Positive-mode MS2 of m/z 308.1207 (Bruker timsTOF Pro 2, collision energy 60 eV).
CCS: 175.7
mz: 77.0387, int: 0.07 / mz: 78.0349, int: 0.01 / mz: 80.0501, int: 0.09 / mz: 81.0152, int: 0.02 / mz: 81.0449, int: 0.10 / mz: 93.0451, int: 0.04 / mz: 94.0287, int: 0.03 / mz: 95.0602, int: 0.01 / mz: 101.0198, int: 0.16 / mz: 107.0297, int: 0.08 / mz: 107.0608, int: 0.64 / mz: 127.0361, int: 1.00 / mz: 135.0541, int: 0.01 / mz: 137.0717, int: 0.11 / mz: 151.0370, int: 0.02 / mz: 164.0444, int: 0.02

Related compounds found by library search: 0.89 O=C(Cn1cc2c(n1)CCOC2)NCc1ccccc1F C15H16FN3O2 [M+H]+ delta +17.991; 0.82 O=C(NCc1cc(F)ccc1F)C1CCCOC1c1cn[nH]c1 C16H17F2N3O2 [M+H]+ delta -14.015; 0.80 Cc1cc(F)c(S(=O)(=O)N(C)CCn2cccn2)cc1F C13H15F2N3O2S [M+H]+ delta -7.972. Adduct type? [M+H]+. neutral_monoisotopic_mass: 307.1132. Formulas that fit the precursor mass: C15H15F2N3O2 (+0.6 ppm), C12H19ClF5N (+2.6 ppm), C18H14FN3O (+4.3 ppm), C9H17F4N3O4 (-6.8 ppm); 40 CHNOPSFCl formulas within 10 ppm. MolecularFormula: C15H15F2N3O2. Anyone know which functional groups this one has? amide, benzene ring, pyrazole, aryl fluoride. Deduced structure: c1c(F)cc(F)cc1CNC(=O)Cn1cc2c(n1)CCOC2.
